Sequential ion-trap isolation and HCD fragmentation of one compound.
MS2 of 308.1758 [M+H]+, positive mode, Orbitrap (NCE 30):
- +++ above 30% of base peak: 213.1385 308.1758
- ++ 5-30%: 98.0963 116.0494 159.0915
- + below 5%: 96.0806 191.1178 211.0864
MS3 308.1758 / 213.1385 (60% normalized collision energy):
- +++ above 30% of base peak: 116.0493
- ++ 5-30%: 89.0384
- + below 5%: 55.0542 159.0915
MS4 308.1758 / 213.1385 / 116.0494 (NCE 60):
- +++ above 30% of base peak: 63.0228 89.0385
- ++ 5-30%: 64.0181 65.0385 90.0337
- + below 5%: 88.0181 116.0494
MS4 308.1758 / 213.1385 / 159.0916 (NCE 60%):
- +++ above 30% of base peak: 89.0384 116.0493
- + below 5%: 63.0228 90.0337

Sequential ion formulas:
C19H22N3O+, minus C5H5NO gives C14H17N2+, minus C6H11N gives C8H6N+
C19H22N3O+, minus C5H5NO gives C14H17N2+, minus C4H6 gives C10H11N2+
{"formula": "C19H21N3O", "smiles": "N#Cc1ccc(CN2CCCC(COc3ccncc3)C2)cc1"}
